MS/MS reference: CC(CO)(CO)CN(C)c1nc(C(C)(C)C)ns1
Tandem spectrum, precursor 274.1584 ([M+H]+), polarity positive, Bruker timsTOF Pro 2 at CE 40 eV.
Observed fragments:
Strong, > 30 %: 172.0910 [C7H14N3S+] / 184.0912 [C8H14N3S+]
Medium, 5–30 %: 76.0217 / 84.0808 [C5H10N+] / 89.0170 / 101.0170 / 116.0529 / 143.0642 [C6H11N2S+] / 256.1480 [C12H22N3OS+] / 274.1595 [C12H24N3O2S+]
Weak, ≤ 5 %: 98.0968 [C6H12N+] / 131.0639 / 226.1379 [C11H20N3S+]
Ion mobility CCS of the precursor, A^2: 160.8
